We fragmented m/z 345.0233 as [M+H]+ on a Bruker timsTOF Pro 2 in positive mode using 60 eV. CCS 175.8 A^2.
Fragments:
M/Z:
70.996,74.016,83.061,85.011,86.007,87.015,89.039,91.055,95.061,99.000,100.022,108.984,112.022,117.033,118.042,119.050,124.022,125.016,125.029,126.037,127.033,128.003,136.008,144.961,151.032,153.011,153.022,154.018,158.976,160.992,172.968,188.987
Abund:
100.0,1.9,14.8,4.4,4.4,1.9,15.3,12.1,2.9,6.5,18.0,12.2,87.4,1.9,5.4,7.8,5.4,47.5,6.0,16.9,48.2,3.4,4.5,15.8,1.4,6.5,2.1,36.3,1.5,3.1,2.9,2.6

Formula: C14H14Cl2N2O2S
Inferred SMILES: Cc1nc(CNC(=O)C(C)Oc2cccc(Cl)c2Cl)cs1
